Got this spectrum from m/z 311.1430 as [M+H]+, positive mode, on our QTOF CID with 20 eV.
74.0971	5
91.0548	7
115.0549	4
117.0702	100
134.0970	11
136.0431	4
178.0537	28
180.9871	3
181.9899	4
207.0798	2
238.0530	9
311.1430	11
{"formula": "C15H22N2O3S", "fragments": "178.0537 C6H12NO3S+; 134.0970 C9H12N+; 117.0702 C9H9+", "smiles": "CCN(CC)S(=O)(=O)CC(=O)NCC1Cc2ccccc21"}
